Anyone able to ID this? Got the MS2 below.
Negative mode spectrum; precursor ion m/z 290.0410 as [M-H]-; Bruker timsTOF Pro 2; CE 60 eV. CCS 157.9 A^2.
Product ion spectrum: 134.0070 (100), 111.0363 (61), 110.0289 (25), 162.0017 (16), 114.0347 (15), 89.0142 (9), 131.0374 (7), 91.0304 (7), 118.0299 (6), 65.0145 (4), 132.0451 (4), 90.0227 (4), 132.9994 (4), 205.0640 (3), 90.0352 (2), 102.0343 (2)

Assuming [M-H]-, what neutral mass results? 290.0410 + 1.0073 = 291.0483 Da.
Accurate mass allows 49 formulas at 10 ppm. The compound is C13H10FN3O2S (+1.7 ppm, 10 rings plus double bonds).
Main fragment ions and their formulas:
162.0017 C8H4NOS-, loss of C5H5FN2O
134.0070 C7H4NS-, loss of C6H5FN2O2
114.0347 C8H4N-, loss of C5H5FN2O2S
111.0363 C5H4FN2-, loss of C8H5NO2S
91.0304 C5H3N2-, loss of C8H6FNO2S
90.0227 C5H2N2-, loss of C8H7FNO2S
89.0142 C5HN2-, loss of C8H8FNO2S
Answer: C13H10FN3O2S, Cc1ccc(C#N)cc1S(=O)(=O)Nc1ccncc1F
